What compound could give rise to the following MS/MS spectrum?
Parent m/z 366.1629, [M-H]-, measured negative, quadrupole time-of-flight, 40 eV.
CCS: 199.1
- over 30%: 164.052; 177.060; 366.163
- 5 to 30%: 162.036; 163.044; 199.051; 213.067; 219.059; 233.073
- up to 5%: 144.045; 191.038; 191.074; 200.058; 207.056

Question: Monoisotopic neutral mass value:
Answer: 367.1696
Question: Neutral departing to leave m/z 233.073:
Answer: C9H11N
Question: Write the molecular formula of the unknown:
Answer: C21H22FN3O2
Question: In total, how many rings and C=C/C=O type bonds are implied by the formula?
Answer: 12
Question: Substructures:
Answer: amide, lactam, aniline nitrogen, benzene ring, aryl fluoride
Question: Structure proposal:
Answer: CC1Cc2ccccc2N1CCNC(=O)c1cc2c(cc1F)NC(=O)CC2
